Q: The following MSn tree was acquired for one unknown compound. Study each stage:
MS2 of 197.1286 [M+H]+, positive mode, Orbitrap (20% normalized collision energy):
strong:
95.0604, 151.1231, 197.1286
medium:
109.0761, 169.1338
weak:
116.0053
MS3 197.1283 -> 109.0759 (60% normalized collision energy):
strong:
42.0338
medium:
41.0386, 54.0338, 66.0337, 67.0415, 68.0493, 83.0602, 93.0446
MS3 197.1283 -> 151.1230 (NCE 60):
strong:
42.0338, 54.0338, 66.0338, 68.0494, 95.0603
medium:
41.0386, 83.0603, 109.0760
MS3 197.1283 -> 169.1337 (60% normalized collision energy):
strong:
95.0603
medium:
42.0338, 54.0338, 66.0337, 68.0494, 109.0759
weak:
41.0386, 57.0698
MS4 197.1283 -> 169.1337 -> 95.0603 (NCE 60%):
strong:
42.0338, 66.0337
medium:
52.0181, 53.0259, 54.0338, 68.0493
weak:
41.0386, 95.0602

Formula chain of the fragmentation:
C10H17N2O2+ -(CH2O2)-> C9H15N2+
C10H17N2O2+ -(CO)-> C9H17N2O+ -(C4H10O)-> C5H7N2+
formula: C10H16N2O2
smiles: CC(C)(C)Cc1cn[nH]c1CC(=O)O
